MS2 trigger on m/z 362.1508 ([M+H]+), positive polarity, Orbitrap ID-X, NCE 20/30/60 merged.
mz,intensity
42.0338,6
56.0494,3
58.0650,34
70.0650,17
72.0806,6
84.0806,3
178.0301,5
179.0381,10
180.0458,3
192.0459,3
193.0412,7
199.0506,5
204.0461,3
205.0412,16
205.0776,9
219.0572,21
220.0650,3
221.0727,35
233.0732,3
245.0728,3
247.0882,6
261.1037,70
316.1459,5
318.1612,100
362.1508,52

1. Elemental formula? C18H20FN3O4
2. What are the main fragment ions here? 318.1612 C17H21FN3O2+, 261.1037 C14H14FN2O2+, 221.0727 C11H10FN2O2+, 219.0572 C11H8FN2O2+, 58.0650 C3H8N+
3. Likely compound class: Quinoline carboxylic acids
4. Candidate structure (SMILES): CC1COc2c(N3CCN(C)CC3)c(F)cc3c(=O)c(C(=O)O)cn1c23
5. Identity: Levofloxacin
6. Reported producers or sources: Streptomyces hygroscopicus
